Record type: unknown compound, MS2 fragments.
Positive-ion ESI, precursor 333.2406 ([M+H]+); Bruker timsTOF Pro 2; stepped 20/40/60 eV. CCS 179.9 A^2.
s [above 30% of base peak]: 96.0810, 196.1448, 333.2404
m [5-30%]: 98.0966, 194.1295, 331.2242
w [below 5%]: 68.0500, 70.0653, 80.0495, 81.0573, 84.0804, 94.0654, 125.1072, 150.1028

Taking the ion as [M+H]+, the neutral mass is 333.2406 - 1.0073 = 332.2333 Da.
14 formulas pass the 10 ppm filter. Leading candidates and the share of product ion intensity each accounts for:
C14H29FN6O2 -0.8 ppm, 100%
C15H33N4O2P -2.4 ppm, 97%
C17H28N6O +2.6 ppm, 100%
C14H32N6OS -7.5 ppm, 97%
Tie-break: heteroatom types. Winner C17H28N6O (+2.6 ppm, RDBE 7); runner-up C14H29FN6O2 needs more element kinds.
Assigned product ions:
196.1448 C10H18N3O+, loss of C7H11N3
194.1295 C10H16N3O+, loss of C7H13N3
98.0966 C6H12N+, loss of C11H17N5O
96.0810 C6H10N+, loss of C11H19N5O
Bond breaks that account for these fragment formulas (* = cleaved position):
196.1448 *CN1CCCC(N2CCNCC2=O)C1
194.1295 *CN1CCCC(N2CCNCC2=O)C1
98.0966 *CN1CCCC(*)C1
96.0810 *CN1CCCC(*)C1
Hit: 1-[1-({5H,6H,7H,8H,9H-[1,2,4]triazolo[4,3-a]azepin-3-yl}methyl)piperidin-3-yl]piperazin-2-one, C17H28N6O, C1CCC(N2CCNCC2=O)CN1Cc1nnc2n1CCCCC2
